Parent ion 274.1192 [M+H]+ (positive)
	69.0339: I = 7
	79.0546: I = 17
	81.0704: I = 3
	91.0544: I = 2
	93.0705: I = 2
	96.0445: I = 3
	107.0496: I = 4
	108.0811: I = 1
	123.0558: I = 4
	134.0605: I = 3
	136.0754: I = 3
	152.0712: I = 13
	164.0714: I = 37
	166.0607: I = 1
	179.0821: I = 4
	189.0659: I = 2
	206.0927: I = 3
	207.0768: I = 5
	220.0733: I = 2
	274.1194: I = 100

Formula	C14H15N3O3
Smiles	O=C1C2CC=CCC2C(=O)N1Cc1noc(C2CC2)n1
Instrument	Bruker timsTOF Pro 2
Collision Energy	20 eV
Ccs	161.2
